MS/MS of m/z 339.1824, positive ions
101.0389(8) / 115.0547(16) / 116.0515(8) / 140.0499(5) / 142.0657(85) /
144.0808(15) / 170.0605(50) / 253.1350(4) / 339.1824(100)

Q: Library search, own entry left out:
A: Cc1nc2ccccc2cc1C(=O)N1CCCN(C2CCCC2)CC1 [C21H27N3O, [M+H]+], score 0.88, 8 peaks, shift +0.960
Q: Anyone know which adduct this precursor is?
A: [M+H]+
Q: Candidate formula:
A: C19H22N4O2
Q: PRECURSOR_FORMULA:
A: C19H23N4O2+
Q: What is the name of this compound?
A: 1-[1-(2-methylquinoline-4-carbonyl)piperidin-3-yl]imidazolidin-2-one
Q: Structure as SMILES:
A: Cc1cc(C(=O)N2CCCC(N3CCNC3=O)C2)c2ccccc2n1
Q: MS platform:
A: Bruker timsTOF Pro 2
Q: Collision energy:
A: stepped 20/40/60 eV
Q: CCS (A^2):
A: 178.3
